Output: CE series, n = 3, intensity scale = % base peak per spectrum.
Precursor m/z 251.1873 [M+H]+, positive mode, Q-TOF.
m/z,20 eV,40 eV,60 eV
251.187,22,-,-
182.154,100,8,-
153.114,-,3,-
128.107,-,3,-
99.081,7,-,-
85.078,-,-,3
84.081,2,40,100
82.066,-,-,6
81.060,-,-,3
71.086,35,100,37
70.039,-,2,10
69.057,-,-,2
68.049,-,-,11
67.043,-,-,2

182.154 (C11H20NO+) rules the low-energy spectrum, and 84.081 (C5H10N+) rules the high-energy one.
1. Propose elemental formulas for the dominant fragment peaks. 182.154 C11H20NO+; 84.081 C5H10N+; 71.086 C5H11+; 68.049 C4H6N+
2. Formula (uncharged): C13H22N4O
3. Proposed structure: CCC(C)(C)C(=O)N1CCCC(n2cncn2)C1
